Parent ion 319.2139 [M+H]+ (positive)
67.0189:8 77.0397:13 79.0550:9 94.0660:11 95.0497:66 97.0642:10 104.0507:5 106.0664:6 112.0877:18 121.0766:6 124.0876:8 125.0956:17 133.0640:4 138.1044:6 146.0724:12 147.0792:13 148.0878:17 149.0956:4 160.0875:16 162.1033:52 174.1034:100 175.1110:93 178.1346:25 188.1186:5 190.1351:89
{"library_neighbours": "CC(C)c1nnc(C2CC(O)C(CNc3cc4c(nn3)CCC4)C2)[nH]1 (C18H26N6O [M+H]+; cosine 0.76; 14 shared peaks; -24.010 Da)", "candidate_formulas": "C17H26N4O2 (+3.3 ppm), C16H30O6 (+7.5 ppm), C10H23FN10O (+8.1 ppm); 14 CHNOPSFCl formulas within 10 ppm", "formula": "C17H26N4O2", "precursor_ion": "C17H27N4O2+", "groups": "amide; alcohol", "smiles": "CC(C)c1nnc(C2CC(O)C(CNC(=O)C=C3CCC3)C2)[nH]1", "instrument": "Bruker timsTOF Pro 2", "collision_energy": "60 eV"}
